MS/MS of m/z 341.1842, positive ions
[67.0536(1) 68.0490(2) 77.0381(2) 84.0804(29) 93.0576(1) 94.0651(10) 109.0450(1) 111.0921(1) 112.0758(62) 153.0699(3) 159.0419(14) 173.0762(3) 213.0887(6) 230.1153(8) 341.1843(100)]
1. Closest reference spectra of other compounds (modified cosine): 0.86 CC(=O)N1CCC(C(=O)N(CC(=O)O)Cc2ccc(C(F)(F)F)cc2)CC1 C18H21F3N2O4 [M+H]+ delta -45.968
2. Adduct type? [M+H]+
3. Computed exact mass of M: 340.1762
4. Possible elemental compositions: C18H23F3N2O (+2.0 ppm), C12H28N4O5S (-3.3 ppm), C17H28ClF3O (-3.4 ppm), C10H22F2N8O3 (-4.0 ppm), C13H24N8OS (-7.2 ppm); 39 CHNOPSFCl formulas within 10 ppm
5. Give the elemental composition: C18H23F3N2O
6. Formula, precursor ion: C18H24F3N2O+
7. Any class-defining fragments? 84.0804 = tetrahydropyridinium (piperidine type), 77.0381 = phenyl
8. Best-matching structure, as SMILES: O=C(NC1CCCC1c1ccccc1C(F)(F)F)C1CCNCC1
9. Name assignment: N-{2-[2-(trifluoromethyl)phenyl]cyclopentyl}piperidine-4-carboxamide
10. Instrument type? Bruker timsTOF Pro 2
11. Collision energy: stepped 20/40/60 eV
12. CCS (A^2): 176.9
